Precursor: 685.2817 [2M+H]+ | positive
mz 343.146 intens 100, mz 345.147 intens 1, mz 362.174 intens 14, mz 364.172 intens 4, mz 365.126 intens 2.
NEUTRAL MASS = 342.1380
FORMULA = C19H19FN2O3
INSTRUMENT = Bruker timsTOF Pro 2
COLLISION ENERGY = 20 eV
CCS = 258.5
